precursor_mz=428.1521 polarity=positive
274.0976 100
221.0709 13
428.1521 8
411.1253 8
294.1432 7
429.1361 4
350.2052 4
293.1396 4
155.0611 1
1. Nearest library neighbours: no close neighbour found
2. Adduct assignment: [M+H]+
3. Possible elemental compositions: C13H23F2N7O5S (-0.3 ppm), C25H22N3O2P (-0.3 ppm), C24H18FN5O2 (+0.9 ppm), C18H24Cl2FN7 (-1.4 ppm), C14H24F6N3O3P (-2.6 ppm); 93 CHNOPSFCl formulas within 5 ppm
4. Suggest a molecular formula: C24H18FN5O2
5. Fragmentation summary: 411.1253 C24H16FN4O2+, 274.0976 C17H12N3O+, 221.0709 C14H9N2O+
6. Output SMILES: N#CCCn1cc(C(=O)Nc2ccc(F)c(C(N)=O)c2)c(-c2cccc3ccccc23)n1
7. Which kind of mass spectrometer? Orbitrap ID-X
8. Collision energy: NCE 20%
